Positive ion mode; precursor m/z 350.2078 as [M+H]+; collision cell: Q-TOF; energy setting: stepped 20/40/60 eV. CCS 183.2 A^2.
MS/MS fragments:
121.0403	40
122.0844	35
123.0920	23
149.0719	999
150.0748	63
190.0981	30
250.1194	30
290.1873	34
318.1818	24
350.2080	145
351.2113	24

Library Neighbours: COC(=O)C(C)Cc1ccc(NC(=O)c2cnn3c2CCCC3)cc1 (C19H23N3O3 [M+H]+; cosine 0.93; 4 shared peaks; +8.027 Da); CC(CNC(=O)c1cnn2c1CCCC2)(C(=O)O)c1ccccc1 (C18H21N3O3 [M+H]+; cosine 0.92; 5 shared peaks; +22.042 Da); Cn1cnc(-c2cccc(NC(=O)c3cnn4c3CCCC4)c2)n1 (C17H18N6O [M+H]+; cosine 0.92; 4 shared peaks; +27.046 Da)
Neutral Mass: 349.2002
Candidate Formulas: C18H27N3O4 (+1.1 ppm), C15H28FN3O5 (-2.2 ppm), C13H25F2N7O2 (-9.3 ppm); 27 CHNOPSFCl formulas within 10 ppm
Formula: C18H27N3O4
Smiles: CCOC1CC(NC(=O)c2cnn3c2CCCC3)(C(=O)OC)C1(C)C
